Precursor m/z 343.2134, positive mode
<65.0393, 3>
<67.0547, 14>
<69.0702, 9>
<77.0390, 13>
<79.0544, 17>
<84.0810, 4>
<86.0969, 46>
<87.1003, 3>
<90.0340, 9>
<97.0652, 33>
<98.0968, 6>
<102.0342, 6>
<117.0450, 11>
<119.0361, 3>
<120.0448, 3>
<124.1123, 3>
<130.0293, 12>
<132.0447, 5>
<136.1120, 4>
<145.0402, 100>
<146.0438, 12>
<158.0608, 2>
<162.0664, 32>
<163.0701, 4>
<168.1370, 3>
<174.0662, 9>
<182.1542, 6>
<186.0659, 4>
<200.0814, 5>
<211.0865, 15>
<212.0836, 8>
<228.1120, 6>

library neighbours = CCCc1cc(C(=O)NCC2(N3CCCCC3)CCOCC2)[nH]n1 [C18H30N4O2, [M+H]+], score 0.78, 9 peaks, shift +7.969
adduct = [M+H]+
candidate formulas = C19H26N4O2 (+1.6 ppm), C15H31FO7 (+2.2 ppm), C11H31ClN8S (-5.8 ppm), C16H30N4O2S (-8.3 ppm); 33 CHNOPSFCl formulas within 10 ppm
formula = C19H26N4O2
smiles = O=c1[nH]c(NCC2(N3CCCCC3)CCOCC2)nc2ccccc12
instrument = Bruker timsTOF Pro 2
collision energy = 60 eV
ccs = 179.7
